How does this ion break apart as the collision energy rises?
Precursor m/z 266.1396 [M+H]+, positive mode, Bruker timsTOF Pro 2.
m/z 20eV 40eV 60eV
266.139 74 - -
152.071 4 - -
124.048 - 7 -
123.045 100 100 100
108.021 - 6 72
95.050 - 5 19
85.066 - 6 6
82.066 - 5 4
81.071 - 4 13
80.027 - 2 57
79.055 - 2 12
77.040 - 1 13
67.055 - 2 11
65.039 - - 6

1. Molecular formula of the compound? C14H19NO4
2. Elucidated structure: CCc1occc1C(=O)N1CCC(CC(=O)O)CC1
